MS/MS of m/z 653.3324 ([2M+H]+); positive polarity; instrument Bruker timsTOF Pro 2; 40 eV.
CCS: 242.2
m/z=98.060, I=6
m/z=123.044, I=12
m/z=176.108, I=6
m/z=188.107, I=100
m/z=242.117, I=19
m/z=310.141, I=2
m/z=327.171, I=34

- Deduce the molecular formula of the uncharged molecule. C19H22N2O3
- Parent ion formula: C38H45N4O6+
- What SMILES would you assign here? CCc1occc1C(=O)NCc1ccc(CN2CCCC2=O)cc1
